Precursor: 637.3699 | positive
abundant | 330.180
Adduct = [2M+Na]+
Formula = C16H25N3O3
Fragments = 330.180 C16H25N3NaO3+
Smiles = CC(C)(C)n1cc(C(=O)N2CCCCC2CCC(=O)O)cn1
Instrument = Bruker timsTOF Pro 2
Collision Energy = 40 eV
Ccs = 254.3
